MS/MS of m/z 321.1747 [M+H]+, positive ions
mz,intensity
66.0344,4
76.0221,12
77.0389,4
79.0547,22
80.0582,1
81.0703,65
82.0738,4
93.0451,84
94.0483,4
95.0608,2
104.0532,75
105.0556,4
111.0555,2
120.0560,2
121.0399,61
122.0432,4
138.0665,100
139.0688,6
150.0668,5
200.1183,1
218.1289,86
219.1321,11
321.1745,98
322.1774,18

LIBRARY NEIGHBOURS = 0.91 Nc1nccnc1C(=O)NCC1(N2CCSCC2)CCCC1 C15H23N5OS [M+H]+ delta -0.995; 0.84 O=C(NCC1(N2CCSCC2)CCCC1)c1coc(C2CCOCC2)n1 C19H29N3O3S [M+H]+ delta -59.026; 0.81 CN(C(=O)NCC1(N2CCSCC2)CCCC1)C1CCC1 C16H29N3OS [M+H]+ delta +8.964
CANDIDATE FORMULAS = C16H24N4OS (+1.1 ppm), C13H22F2N4O3 (+4.5 ppm), C17H25N2O2P (+6.4 ppm), C18H22F2N2O (-8.1 ppm), C13H25ClF4N2 (+9.9 ppm); 27 CHNOPSFCl formulas within 10 ppm
FORMULA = C16H24N4OS
FRAGMENTS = 218.1289 C12H16N3O+, 138.0665 C6H8N3O+, 104.0532 C4H10NS+, 93.0451 C5H5N2+, 81.0703 C6H9+
GROUPS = amide, tertiary amine, thioether
SMILES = Cc1cnc(C(=O)NCC2(N3CCSCC3)CCCC2)cn1
INSTRUMENT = Bruker timsTOF Pro 2
COLLISION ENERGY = stepped 20/40/60 eV
CCS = 176.9
